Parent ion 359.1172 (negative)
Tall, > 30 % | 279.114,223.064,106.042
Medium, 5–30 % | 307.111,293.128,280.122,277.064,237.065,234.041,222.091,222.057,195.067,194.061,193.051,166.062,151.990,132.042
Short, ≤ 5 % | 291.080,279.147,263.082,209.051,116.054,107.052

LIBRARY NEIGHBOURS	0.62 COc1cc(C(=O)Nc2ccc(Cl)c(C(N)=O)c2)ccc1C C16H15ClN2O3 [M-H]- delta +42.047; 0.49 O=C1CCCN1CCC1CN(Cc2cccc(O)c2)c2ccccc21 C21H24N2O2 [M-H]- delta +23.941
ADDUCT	[M-H]-
FORMULA	C19H21ClN2O3
SMILES	COc1cc(C(=O)Nc2cc(C(=O)NC(C)C)ccc2Cl)ccc1C
INSTRUMENT	Bruker timsTOF Pro 2
COLLISION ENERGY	60 eV
CCS	194.8
